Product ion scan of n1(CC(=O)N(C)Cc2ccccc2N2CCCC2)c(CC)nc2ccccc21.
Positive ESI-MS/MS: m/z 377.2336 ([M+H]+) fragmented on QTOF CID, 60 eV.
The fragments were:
m/z=187.0867 ab=0.043
m/z=160.1126 ab=1.000
m/z=159.0925 ab=0.232
m/z=158.0965 ab=0.160
m/z=147.0926 ab=0.029
m/z=145.0885 ab=0.059
m/z=143.0738 ab=0.037
m/z=132.0785 ab=0.051
m/z=130.0655 ab=0.057
m/z=118.0657 ab=0.519
m/z=117.0576 ab=0.126
m/z=91.0545 ab=0.311
Collision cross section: 192.9
